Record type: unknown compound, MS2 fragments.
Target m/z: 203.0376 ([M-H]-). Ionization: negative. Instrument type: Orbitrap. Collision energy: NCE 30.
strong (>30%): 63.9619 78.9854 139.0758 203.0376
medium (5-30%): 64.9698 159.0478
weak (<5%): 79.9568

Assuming [M-H]-, what neutral mass results? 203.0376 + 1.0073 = 204.0449 Da.
The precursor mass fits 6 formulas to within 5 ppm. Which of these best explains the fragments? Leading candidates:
C5H10F2O6 +1.6 ppm, 0%
C8H12O4S -3.7 ppm, 100%
C6H6F2N4O2 -4.9 ppm, 9%
m/z 139.0758 is explained by C8H12O4S as C8H11O2-; no subformula of C6H6F2N4O2 matches it.
Consensus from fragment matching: C8H12O4S (-3.7 ppm error, RDBE 3).
Key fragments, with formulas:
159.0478 C7H11O2S-, loss of carbon dioxide (CO2)
139.0758 C8H11O2-, loss of sulfur dioxide (O2S)
78.9854 CH3O2S-, loss of C7H8O2
64.9698 HO2S-, loss of C8H10O2
63.9619 O2S-, loss of C8H11O2
Matched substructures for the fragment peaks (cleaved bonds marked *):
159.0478 *C12CCC(C1)S(=O)(=O)CC2
139.0758 *CCC1(C(=O)O)CCC(*)C1
78.9854 *CS(*)(=O)=O
Note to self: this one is O=S1(=O)CCC2(C(=O)O)CCC1C2, C8H12O4S.
